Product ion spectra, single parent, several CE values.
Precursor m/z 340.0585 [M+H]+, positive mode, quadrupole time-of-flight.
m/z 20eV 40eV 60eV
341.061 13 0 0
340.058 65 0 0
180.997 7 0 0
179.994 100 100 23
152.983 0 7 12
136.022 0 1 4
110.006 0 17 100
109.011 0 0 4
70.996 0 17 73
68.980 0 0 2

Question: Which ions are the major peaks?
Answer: 179.994 C8H6NS2+
Question: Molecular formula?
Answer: C17H13N3OS2
Question: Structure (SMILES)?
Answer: Cc1ccc2ncn(Cc3csc(-c4ccsc4)n3)c(=O)c2c1
